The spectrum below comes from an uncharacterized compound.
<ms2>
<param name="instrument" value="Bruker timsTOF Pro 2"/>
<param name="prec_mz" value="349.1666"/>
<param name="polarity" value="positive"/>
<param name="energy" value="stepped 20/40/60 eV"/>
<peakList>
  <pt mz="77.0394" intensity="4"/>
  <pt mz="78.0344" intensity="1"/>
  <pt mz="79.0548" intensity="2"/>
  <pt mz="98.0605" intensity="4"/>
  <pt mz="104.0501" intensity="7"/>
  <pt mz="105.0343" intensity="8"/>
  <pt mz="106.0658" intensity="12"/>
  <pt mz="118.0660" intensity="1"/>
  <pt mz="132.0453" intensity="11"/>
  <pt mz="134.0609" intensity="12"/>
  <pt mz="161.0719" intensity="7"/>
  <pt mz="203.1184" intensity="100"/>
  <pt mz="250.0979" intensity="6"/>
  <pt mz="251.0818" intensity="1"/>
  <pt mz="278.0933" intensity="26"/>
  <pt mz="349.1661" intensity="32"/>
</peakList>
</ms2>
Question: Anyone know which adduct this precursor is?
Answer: [M+H]+
Question: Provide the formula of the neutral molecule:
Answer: C20H20N4O2
Question: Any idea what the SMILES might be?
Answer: O=C(c1cccc(NCc2noc(-c3ccccc3)n2)c1)N1CCCC1
Question: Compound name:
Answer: N-[(5-phenyl-1,2,4-oxadiazol-3-yl)methyl]-3-(pyrrolidine-1-carbonyl)aniline
